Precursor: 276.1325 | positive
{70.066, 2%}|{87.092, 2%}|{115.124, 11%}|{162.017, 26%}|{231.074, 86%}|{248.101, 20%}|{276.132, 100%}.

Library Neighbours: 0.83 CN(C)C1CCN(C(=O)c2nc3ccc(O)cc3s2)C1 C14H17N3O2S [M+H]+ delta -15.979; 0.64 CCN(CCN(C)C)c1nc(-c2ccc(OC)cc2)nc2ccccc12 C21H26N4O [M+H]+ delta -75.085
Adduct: [M+H]+
Neutral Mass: 275.1245
Candidate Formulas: C12H16F3N3O (+2.5 ppm), C9H18ClN7O (-3.3 ppm), C10H13N9O (+3.3 ppm), C7H19F2N5O2S (+9.0 ppm); 16 CHNOPSFCl formulas within 10 ppm
Formula: C12H16F3N3O
Fragments: 248.101 C10H13F3N3O+, 231.074 C10H10F3N2O+, 162.017 C6H3F3NO+, 115.124 C6H15N2+
Rdbe: 5
Groups: amide; tertiary amine; pyrrolidine; trifluoromethyl
Smiles: CN(C)C1CCN(C(=O)c2c[nH]c(C(F)(F)F)c2)C1
Name: N,N-dimethyl-1-[5-(trifluoromethyl)-1H-pyrrole-3-carbonyl]pyrrolidin-3-amine
Instrument: Bruker timsTOF Pro 2
Collision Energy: 20 eV
Ccs: 160.0
